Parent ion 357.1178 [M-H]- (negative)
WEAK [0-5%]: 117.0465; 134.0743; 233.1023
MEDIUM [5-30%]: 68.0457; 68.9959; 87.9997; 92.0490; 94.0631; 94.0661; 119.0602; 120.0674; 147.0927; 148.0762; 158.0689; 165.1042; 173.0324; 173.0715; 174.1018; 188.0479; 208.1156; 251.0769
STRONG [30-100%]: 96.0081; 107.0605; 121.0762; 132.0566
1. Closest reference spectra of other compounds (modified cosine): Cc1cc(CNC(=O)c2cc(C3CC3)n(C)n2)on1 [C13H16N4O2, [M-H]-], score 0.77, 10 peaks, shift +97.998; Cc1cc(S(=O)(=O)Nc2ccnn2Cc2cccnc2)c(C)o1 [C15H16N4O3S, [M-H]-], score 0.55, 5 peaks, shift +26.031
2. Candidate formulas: C15H17F3N4O3 (-0.6 ppm), C11H13F3N10O (+6.9 ppm), C20H19FO5 (+9.6 ppm), C13H27O7PS (+10.0 ppm); 91 CHNOPSFCl formulas within 10 ppm
3. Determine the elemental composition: C15H17F3N4O3
4. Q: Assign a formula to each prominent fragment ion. 147.0927 C9H11N2-, 132.0566 C7H6N3-, 121.0762 C7H9N2-, 107.0605 C6H7N2-, 87.9997 C3F2N-
5. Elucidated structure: O=C(NCc1cc(C(F)(F)F)no1)c1c2c(nn1C)C(C)OC(C)C2
6. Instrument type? Bruker timsTOF Pro 2
7. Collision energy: 60 eV
8. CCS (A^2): 191.2
